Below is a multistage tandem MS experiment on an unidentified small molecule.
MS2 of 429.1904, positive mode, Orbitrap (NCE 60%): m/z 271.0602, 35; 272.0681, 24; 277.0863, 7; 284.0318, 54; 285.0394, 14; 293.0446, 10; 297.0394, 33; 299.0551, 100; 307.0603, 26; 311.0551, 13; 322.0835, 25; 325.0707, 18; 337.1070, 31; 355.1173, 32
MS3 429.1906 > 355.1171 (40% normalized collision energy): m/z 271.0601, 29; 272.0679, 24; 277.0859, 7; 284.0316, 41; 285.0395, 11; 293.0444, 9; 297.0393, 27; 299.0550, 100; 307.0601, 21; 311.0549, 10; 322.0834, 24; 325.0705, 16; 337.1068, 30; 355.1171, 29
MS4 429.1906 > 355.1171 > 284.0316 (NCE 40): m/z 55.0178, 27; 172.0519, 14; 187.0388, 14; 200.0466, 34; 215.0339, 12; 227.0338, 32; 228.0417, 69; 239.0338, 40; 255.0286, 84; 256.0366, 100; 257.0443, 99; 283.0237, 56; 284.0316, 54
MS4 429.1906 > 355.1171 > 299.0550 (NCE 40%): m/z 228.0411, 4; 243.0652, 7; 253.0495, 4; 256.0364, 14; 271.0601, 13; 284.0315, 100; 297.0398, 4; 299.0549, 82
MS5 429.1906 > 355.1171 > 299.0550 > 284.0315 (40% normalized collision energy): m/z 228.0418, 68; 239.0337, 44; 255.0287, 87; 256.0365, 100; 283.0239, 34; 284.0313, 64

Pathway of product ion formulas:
C24H29O7+ -(C4H10O)-> C20H19O6+ -(C5H11)-> C15H8O6+
C24H29O7+ -(C4H10O)-> C20H19O6+ -(C4H8)-> C16H11O6+ -(CH3)-> C15H8O6+
ADDUCT: [M+H]+
FORMULA: C24H28O7
CLASS: Benzopyrans
SMILES: COc1c(O)cc2oc3cc(O)c(CCC(C)(C)O)c(O)c3c(=O)c2c1CC=C(C)C
NAME: Cratoxylone
REPORTED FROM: Garcinia dulcis, Garcinia cowa
